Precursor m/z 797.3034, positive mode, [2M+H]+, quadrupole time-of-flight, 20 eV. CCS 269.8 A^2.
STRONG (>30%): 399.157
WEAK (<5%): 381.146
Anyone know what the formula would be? C21H22N2O6
Main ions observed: 399.157 C21H23N2O6+
